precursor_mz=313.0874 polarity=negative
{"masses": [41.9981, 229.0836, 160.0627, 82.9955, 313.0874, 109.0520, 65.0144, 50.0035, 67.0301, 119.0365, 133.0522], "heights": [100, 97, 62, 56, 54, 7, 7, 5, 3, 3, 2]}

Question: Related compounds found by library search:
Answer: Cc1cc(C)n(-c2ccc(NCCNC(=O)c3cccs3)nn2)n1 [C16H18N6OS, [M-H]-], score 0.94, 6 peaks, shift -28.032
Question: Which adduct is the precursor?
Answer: [M-H]-
Question: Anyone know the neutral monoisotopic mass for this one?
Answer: 314.0950
Question: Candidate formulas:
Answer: C14H14N6OS (-1.0 ppm), C11H12F2N6O3 (+2.5 ppm), C13H18N2O5S (+3.3 ppm); 30 CHNOPSFCl formulas within 5 ppm
Question: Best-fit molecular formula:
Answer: C14H14N6OS
Question: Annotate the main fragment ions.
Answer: 229.0836 C10H9N6O-, 160.0627 C7H6N5-, 82.9955 C4H3S-, 65.0144 C3HN2-, 50.0035 C3N-, 41.9981 CNO-
Question: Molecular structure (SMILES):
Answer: O=C(NCCNc1ccc(-n2cccn2)nn1)c1cccs1
Question: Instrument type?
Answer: Orbitrap ID-X, MSn scans merged into one pseudo-MS2
Question: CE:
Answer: stepped or merged NCE 20/30/40/60
